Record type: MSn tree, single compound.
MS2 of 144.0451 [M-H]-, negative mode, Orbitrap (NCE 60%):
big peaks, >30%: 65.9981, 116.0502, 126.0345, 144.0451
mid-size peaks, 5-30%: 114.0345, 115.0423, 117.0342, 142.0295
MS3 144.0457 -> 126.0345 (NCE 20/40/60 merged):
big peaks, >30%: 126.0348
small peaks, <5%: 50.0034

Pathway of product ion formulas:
C9H6NO- -(H2O)-> C9H4N-
Q: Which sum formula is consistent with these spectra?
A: C9H7NO
Q: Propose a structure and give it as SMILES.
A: O=Cc1c[nH]c2ccccc12
Q: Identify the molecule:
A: INDOLE-3-CARBOXALDEHYDE
